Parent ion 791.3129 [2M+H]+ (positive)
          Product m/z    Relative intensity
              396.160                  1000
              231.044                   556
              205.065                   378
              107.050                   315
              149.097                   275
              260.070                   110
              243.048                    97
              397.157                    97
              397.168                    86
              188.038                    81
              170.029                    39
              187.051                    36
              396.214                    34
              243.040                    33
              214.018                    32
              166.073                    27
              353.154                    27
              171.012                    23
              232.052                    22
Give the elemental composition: C18H25N3O5S. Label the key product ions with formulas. 188.038 C7H10NO3S+, 149.097 C10H13O+, 107.050 C7H7O+. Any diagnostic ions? 107.050 = hydroxybenzyl. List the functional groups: amide; sulfone; urea; benzene ring. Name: 5,5-dioxo-N2-{[4-(propan-2-yloxy)phenyl]methyl}-5lambda6-thia-2-azaspiro[3.4]octane-2,8-dicarboxamide. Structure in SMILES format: c1cc(OC(C)C)ccc1CNC(=O)N1CC2(C1)C(C(N)=O)CCS2(=O)=O. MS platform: Bruker timsTOF Pro 2. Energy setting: 20/40/60 eV combined. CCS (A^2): 265.3.
